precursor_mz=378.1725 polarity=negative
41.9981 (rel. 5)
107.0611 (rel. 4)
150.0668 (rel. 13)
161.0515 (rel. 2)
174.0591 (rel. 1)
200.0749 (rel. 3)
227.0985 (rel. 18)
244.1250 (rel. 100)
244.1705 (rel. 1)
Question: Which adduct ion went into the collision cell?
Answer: [M-H]-
Question: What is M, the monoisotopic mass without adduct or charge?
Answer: 379.1808
Question: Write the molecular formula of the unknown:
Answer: C21H22FN5O
Question: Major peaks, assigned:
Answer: 244.1250 C14H15FN3-, 227.0985 C14H12FN2-, 150.0668 C7H8N3O-, 107.0611 C6H7N2-, 41.9981 CNO-
Question: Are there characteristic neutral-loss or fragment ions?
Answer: 41.9981 = cyanate
Question: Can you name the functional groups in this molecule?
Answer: amide; benzene ring; piperidine; imidazole; pyrimidine; aryl fluoride
Question: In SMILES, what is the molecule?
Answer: O=C(CCc1cncnc1)N1CCCCC1c1ncc(-c2cccc(F)c2)[nH]1
Question: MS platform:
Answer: Orbitrap ID-X
Question: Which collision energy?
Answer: 45% (normalized)
